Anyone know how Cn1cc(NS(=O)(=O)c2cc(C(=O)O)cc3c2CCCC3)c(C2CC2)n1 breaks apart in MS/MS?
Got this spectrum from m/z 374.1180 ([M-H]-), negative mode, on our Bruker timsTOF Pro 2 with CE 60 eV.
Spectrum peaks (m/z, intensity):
Large: 121.0650 [C8H9O-]; 136.0877 [C7H10N3-] | Medium: 63.9640 [O2S-]; 176.1210; 131.0884; 175.0761 [C11H11O2-]; 177.1185 | Small: 174.0697 [C6H12N3OS-]; 217.1484; 160.0878; 174.0656
CCS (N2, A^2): 191.6
